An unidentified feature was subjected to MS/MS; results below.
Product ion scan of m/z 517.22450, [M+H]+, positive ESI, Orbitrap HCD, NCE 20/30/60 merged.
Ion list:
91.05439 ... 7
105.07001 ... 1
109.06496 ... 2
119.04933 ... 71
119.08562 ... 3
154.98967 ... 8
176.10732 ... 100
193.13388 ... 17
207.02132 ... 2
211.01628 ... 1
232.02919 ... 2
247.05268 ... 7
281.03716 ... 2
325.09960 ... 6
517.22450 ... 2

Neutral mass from [M+H]+: 517.22450 - 1.0073 = 516.2172 Da.
Elemental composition C31H33ClN2O3 (-1.4 ppm, RDBE 16), picked from 171 formulas within 5 ppm.
Explaining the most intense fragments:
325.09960 C20H18ClO2+, loss of C11H16N2O
247.05268 C14H12ClO2+, loss of C17H22N2O
193.13388 C11H17N2O+, loss of C20H17ClO2
176.10732 C11H14NO+, loss of C20H20ClNO2
119.04933 C8H7O+, loss of C23H27ClN2O2
91.05439 C7H7+, loss of C24H27ClN2O3; benzyl/tropylium
Structural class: Homoisoflavonoids / Homoisoflavones
Best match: Cc1ccc(C(=O)N(CCCN)C(c2oc3cc(Cl)ccc3c(=O)c2Cc2ccccc2)C(C)C)cc1 [C31H33ClN2O3]
Stereochemistry: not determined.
